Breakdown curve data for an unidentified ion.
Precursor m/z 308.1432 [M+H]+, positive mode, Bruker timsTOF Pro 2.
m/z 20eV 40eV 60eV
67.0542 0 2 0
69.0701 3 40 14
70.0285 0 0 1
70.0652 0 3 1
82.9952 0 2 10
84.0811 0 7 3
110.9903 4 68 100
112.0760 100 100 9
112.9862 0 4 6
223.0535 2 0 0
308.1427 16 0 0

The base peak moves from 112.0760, C6H10NO+, at the lowest energy to 110.9903, C5H3OS+, at the highest.
Fragment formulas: 112.0760 C6H10NO+, 110.9903 C5H3OS+, 69.0701 C5H9+
Give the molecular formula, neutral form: C15H21N3O2S
Canonical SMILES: O=C(c1cccs1)N1CCN(C(=O)N2CCCCC2)CC1
